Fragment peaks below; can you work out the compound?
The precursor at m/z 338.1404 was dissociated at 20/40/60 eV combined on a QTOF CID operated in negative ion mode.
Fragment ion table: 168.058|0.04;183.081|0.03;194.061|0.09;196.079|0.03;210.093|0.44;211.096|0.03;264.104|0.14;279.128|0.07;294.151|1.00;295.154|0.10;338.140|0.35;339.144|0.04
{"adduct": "[M-H]-", "neutral_mass": "339.1471", "fragments": "294.151 C19H20NO2-, 264.104 C17H14NO2-, 210.093 C14H12NO-", "formula": "C20H21NO4", "smiles": "COc1ccccc1-c1ccc(C(C)NC(=O)C2(C(=O)O)CC2)cc1"}
